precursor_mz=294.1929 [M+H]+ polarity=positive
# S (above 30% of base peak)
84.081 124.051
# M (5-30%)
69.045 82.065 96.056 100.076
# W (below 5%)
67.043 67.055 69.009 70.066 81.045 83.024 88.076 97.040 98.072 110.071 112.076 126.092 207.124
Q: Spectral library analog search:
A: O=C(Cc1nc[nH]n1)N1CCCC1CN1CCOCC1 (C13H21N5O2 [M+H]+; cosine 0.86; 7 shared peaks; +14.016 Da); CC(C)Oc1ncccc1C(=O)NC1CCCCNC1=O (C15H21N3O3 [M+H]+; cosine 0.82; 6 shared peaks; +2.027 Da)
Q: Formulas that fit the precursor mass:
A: C14H23N5O2 (+1.5 ppm), C13H28ClN3O2 (-4.7 ppm), C12H22F3N5 (+9.9 ppm), C11H27N5O2S (-10.0 ppm); 9 CHNOPSFCl formulas within 10 ppm
Q: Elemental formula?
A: C14H23N5O2
Q: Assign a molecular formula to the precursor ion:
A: C14H24N5O2+
Q: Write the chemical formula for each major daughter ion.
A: 124.051 C5H6N3O+, 100.076 C5H10NO+, 96.056 C4H6N3+, 84.081 C5H10N+, 82.065 C5H8N+
Q: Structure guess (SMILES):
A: Cn1nccc1NC(=O)N1CCCC1CN1CCOCC1
Q: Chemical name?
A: N-(1-methyl-1H-pyrazol-5-yl)-2-[(morpholin-4-yl)methyl]pyrrolidine-1-carboxamide
Q: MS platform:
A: Bruker timsTOF Pro 2
Q: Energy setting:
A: 60 eV
Q: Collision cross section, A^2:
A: 170.2
